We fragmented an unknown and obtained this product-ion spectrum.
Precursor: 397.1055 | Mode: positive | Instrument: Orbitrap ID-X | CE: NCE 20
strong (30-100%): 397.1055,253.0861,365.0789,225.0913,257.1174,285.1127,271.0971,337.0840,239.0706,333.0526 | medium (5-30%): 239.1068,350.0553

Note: [M+H]+ assumed; M = 397.1055 - 1.0073 = 396.0982 Da.
101 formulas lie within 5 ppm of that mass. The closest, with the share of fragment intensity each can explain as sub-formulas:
C11H21N6O6PS +0.3 ppm, 100%
C10H14F6N6O4 +0.4 ppm, 94%
C10H23ClFN4O7P +1.3 ppm, 100%
C18H21O8P +2.1 ppm, 100%
Tied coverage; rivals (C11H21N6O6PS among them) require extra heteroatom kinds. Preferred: C18H21O8P, +2.1 ppm, RDBE 9.
Formulas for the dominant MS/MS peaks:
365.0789 C17H18O7P+, loss of methanol (CH4O)
337.0840 C16H18O6P+, loss of C2H4O2
333.0526 C16H14O6P+, loss of C2H8O2
285.1127 C17H17O4+, loss of CH5O4P
271.0971 C16H15O4+, loss of C2H7O4P
257.1174 C16H17O3+, loss of C2H5O5P
253.0861 C16H13O3+, loss of C2H9O5P
Answer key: Fosbretabulin (C18H21O8P); SMILES c1c(C=Cc2ccc(OC)c(OP(=O)(O)O)c2)cc(OC)c(OC)c1OC
Be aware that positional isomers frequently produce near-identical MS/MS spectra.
